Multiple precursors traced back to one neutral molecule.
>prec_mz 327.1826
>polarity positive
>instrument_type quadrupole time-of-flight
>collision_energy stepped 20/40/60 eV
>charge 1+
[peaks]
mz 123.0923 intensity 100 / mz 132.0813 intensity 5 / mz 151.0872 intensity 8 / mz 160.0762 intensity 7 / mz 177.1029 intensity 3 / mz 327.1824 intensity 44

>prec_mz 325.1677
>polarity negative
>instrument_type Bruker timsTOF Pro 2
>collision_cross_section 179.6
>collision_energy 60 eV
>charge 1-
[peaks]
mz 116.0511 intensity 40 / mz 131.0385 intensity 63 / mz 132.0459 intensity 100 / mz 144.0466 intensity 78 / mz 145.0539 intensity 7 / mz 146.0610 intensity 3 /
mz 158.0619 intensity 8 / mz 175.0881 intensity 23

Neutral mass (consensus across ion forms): 326.1753 from 327.1826 as [M+H]+; 326.1750 from 325.1677 as [M-H]-
1. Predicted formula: C18H22N4O2
2. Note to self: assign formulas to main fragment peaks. from the [M-H]- precursor, 175.0881 C10H11N2O-, 158.0619 C10H8NO-, 144.0466 C9H6NO-, 132.0459 C8H6NO-, 116.0511 C8H6N-
3. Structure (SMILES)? Cc1nn(C)c(C)c1CC(=O)NCCN1C(=O)Cc2ccccc21
